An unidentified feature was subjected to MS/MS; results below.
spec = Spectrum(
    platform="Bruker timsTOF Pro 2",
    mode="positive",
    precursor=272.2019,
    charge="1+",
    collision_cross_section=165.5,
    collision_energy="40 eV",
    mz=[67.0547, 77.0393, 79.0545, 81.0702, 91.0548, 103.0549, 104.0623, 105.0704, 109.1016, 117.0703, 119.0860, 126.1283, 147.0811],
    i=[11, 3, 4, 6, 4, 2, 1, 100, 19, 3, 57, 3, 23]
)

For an [M+H-H2O]+ ion, the uncharged species has mass 272.2019 + 17.0033 = 289.2052 Da.
There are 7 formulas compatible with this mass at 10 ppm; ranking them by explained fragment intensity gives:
C18H27NO2 +3.5 ppm, 100%
C11H24FN7O +8.8 ppm, 88%
C15H28FNO3 -0.5 ppm, 18%
Only C18H27NO2 explains m/z 147.0811, assigning it to C10H11O+; C11H24FN7O does not.
The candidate C18H27NO2 wins on explained fragment intensity; error +3.5 ppm, RDBE 6.
Identify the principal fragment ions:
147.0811 C10H11O+, loss of C8H15N
119.0860 C9H11+, loss of C9H15NO
117.0703 C9H9+, loss of C9H17NO
109.1016 C8H13+, loss of C10H13NO
105.0704 C8H9+, loss of C10H17NO
91.0548 C7H7+, loss of C11H19NO; benzyl/tropylium
81.0702 C6H9+, loss of C12H17NO
79.0545 C6H7+, loss of C12H19NO
67.0547 C5H7+, loss of C13H19NO
Q: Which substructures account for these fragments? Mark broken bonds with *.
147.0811 *C(=O)CCc1ccc(C)cc1
119.0860 *CCc1ccc(C)cc1
117.0703 *CCc1ccc(C)cc1
109.1016 *CC1(C)CCCCC1*
We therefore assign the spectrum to Cc1ccc(CCC(=O)NCC2(C)CCCCC2O)cc1, a compound of formula C18H27NO2.
